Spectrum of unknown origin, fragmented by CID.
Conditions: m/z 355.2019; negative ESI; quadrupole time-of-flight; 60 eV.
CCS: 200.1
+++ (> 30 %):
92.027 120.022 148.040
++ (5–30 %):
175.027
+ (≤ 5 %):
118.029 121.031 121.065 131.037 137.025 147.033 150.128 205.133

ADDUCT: [M-H]-
NEUTRAL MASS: 356.2100
PRECURSOR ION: C21H27N2O3-
FRAGMENTS: 175.027 C9H5NO3-, 148.040 C8H6NO2-, 121.065 C8H9O-, 120.022 C7H4O2-, 92.027 C6H4O-
FORMULA: C21H28N2O3
RDBE: 9
GROUPS: amide; benzene ring
SMILES: CCOc1ccc(C(=O)NCC(=O)NC23CC4CC(CC(C4)C2)C3)cc1
